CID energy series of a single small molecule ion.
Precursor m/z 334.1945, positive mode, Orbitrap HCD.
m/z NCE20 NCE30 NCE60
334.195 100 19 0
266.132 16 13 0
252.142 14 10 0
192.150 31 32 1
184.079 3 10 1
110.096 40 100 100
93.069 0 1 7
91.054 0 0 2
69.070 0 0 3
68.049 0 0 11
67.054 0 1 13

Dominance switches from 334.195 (C18H28N3OS+) to 110.096 (C7H12N+) across the collision energy range.
By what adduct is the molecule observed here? [M+H]+. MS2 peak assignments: 266.132 C13H20N3OS+, 252.142 C14H22NOS+, 192.150 C11H18N3+, 184.079 C9H14NOS+, 110.096 C7H12N+, 68.049 C4H6N+, 67.054 C5H7+. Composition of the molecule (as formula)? C18H27N3OS. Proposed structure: n1(C2CC3CCC(C2)N3C(=O)CSC2CCCC2)cc(C)cn1.
